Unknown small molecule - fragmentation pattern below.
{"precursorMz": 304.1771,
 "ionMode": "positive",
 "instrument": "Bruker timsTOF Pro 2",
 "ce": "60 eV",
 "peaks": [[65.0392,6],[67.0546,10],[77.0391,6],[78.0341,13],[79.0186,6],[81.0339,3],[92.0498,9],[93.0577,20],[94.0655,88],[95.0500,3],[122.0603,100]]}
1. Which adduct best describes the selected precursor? [M+H]+
2. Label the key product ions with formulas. 122.0603 C7H8NO+, 94.0655 C6H8N+, 93.0577 C6H7N+, 92.0498 C6H6N+, 78.0341 C5H4N+
3. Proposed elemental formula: C15H21N5O2
4. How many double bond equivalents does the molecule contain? 8
5. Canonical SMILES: CCn1cnnc1C1CN(Cc2ccc(OC)nc2)CCO1
